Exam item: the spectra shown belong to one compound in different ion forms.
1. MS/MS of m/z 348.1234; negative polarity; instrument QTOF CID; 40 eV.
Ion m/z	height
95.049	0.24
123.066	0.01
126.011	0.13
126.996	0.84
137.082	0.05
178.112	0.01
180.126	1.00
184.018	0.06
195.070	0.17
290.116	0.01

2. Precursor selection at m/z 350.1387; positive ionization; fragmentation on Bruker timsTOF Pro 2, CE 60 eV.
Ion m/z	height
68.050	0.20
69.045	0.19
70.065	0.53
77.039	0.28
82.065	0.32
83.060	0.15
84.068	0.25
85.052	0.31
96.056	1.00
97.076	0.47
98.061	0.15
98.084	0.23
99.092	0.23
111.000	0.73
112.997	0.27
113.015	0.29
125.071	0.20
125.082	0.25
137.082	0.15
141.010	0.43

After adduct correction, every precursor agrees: 349.1307 from 348.1234 as [M-H]-, 349.1314 from 350.1387 as [M+H]+.
Formula: C16H20ClN5O2
Fragments: from the [M-H]- precursor, 195.070 C10H12ClN2-; 184.018 C8H7ClNO2-; 180.126 C8H14N5-; 126.996 C6H4ClO-; 95.049 C6H7O-
Smiles: Cc1nc(CN2CCN(C(=O)COc3ccc(Cl)cc3)CC2)n[nH]1
